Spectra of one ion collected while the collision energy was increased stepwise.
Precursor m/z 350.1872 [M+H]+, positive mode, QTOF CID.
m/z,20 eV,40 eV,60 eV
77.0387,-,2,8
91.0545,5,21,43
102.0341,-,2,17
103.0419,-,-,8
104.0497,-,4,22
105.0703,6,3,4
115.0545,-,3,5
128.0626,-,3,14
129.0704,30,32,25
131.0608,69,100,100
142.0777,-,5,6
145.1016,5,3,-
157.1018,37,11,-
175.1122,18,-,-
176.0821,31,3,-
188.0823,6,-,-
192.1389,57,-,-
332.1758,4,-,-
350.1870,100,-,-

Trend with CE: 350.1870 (C21H24N3O2+) dominant early, 131.0608 (C8H7N2+) dominant late.
formula	C21H23N3O2
smiles	O=C(CNc1ccc(C#N)cc1)NCC1(c2ccccc2)CCOCC1
name	2-[(4-cyanophenyl)amino]-N-[(4-phenyloxan-4-yl)methyl]acetamide
